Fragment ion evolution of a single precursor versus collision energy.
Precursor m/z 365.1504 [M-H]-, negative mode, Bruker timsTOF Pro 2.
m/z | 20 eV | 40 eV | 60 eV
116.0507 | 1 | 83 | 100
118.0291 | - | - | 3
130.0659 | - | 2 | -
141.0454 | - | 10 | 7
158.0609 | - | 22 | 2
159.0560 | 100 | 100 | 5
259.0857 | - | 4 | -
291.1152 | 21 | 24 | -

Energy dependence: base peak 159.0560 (C9H7N2O-) at low CE -> 116.0507 (C8H6N-) at high CE.
{"fragments": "291.1152 C18H15N2O2-, 159.0560 C9H7N2O-, 158.0609 C10H8NO-, 141.0454 C9H5N2-, 116.0507 C8H6N-", "formula": "C21H22N2O4", "smiles": "C(=O)(NC(C)(CC(=O)OC)c1cccc(OC)c1)c1cc2ccccc2[nH]1"}
